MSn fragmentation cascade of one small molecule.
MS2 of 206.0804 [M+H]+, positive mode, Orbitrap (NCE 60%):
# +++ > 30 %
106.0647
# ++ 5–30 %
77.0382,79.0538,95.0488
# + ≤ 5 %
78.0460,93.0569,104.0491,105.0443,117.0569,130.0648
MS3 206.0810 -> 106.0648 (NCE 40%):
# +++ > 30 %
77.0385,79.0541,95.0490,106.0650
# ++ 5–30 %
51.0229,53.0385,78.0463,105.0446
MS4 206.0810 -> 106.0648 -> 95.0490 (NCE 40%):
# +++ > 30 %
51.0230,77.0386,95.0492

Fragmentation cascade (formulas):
C11H12NO3+ -(C4H4O3)-> C7H8N+
{"formula": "C11H11NO3", "smiles": "O=C(O)C1CC(=O)N(c2ccccc2)C1"}
